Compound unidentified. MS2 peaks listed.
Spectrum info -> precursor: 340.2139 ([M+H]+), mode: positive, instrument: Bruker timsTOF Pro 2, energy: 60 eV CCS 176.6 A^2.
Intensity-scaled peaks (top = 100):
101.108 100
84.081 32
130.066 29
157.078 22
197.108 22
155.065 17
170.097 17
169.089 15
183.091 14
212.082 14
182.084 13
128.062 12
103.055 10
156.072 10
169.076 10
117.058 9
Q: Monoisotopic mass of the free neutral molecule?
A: 339.2059
Q: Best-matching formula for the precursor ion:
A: C19H26N5O+
Q: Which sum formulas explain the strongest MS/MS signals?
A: 197.108 C13H13N2+, 169.089 C12H11N+, 157.078 C10H9N2+, 101.108 C5H13N2+, 84.081 C5H10N+
Q: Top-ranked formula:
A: C19H25N5O
Q: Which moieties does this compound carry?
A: secondary amine, urea, benzene ring, piperazine, pyrazole
Q: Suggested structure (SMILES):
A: CC1CN(C(=O)NCc2ccc(-n3ccc(C4CC4)n3)cc2)CCN1
